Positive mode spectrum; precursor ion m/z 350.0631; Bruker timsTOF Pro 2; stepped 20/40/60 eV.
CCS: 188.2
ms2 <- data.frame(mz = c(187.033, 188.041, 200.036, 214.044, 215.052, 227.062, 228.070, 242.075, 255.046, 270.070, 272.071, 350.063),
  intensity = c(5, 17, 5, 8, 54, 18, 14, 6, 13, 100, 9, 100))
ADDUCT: [M+H]+
NEUTRAL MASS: 349.0555
CANDIDATE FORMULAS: C11H12FN3O9 (+0.2 ppm), C9H14F3N3O6S (+0.8 ppm), C15H15N3O3S2 (+1.0 ppm), C17H10F3NO4 (-1.1 ppm); 104 CHNOPSFCl formulas within 10 ppm
FORMULA: C15H15N3O3S2
FRAGMENTS: 270.070 C14H12N3OS+; 242.075 C13H12N3S+; 228.070 C10H14NO3S+; 214.044 C11H8N3S+
NAME: N-(4-{imidazo[2,1-b][1,3]thiazol-6-yl}phenyl)-2-methanesulfonylpropanamide
SMILES: CC(C(=O)Nc1ccc(-c2cn3ccsc3n2)cc1)S(C)(=O)=O
